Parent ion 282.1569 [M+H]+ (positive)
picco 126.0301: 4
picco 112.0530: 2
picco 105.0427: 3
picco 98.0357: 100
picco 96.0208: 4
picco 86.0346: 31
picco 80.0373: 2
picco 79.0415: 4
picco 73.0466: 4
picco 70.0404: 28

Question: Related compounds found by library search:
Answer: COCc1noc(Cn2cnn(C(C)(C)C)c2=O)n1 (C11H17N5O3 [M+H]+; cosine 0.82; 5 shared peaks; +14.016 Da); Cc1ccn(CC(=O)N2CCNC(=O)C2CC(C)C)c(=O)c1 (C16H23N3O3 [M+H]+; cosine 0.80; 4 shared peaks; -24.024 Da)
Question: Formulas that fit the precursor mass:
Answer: C9H20FN5O4 (-1.1 ppm), C10H24N3O4P (-2.9 ppm), C12H19N5O3 (+3.0 ppm), C9H23N5O3S (-9.0 ppm); 13 CHNOPSFCl formulas within 10 ppm
Question: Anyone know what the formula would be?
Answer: C12H19N5O3
Question: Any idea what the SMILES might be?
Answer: COC(C)c1noc(Cn2cnn(C(C)(C)C)c2=O)n1
Question: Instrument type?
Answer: Bruker timsTOF Pro 2
Question: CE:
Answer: 60 eV
Question: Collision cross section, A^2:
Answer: 166.9
